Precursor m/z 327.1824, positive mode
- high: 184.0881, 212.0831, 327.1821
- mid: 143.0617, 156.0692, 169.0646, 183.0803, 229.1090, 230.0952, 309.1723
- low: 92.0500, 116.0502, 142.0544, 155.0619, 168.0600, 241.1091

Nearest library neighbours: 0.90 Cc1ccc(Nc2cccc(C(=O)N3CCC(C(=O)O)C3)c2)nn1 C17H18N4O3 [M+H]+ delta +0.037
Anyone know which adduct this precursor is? [M+H]+
Formulas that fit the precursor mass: C11H22N10S (+0.5 ppm), C18H22N4O2 (+2.6 ppm), C10H26N6O4S (+4.6 ppm), C11H27FN6S2 (+8.8 ppm), C11H27N4O5P (+9.9 ppm); 33 CHNOPSFCl formulas within 10 ppm
Suggest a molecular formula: C18H22N4O2
Determine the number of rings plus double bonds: 10
functional_groups: amide, alcohol, aniline nitrogen, benzene ring
Identify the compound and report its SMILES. c1cc(C)nnc1Nc1cccc(C(=O)NCC(O)C2CCC2)c1
What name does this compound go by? N-(2-cyclobutyl-2-hydroxyethyl)-3-[(6-methylpyridazin-3-yl)amino]benzamide
Instrument: Bruker timsTOF Pro 2
Which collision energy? 20/40/60 eV combined
Collision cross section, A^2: 192.8
